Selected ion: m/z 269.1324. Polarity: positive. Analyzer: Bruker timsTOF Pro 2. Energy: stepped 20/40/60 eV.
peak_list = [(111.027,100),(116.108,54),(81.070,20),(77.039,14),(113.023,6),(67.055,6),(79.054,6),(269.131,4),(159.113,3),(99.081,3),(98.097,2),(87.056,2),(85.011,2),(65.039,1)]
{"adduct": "[M+H]+", "formula": "C13H20N2O2S", "groups": "alcohol; urea; thiophene", "smiles": "CC(NC(=O)NC1(CO)CCCC1)c1cccs1"}
